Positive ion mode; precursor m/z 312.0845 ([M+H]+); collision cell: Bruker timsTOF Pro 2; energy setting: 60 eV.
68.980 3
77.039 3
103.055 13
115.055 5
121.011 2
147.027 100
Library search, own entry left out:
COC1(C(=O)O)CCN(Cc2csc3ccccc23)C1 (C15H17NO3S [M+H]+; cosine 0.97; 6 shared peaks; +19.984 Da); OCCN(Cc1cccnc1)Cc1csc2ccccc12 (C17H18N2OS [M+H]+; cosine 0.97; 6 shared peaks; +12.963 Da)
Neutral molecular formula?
C13H17N3O2S2
Predicted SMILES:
NS(=O)(=O)N1CCN(Cc2cc3ccccc3s2)CC1
Identify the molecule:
4-[(1-benzothiophen-2-yl)methyl]piperazine-1-sulfonamide
